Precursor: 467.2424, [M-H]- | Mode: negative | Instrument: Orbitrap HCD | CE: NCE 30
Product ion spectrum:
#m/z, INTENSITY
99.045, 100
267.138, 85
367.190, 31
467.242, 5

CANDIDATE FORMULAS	C22H45O4PS2 (0.0 ppm), C21H39ClF2N4OS (-0.9 ppm), C16H33F5N6O4 (+2.8 ppm), C28H36O6 (-3.2 ppm); 70 CHNOPSFCl formulas within 5 ppm
FORMULA	C28H36O6
PRECURSOR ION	C28H35O6-
FRAGMENTS	367.190 C23H27O4-; 267.138 C18H19O2-; 99.045 C5H7O2-
CLASS	Benzenoids > Benzene and substituted derivatives > Diphenylmethanes
GROUPS	carboxylic acid, benzene ring
SMILES	CCC(C)(Oc1ccc(C2(c3ccc(OC(C)(CC)C(=O)O)cc3)CCCCC2)cc1)C(=O)O
NAME	clinofibrate
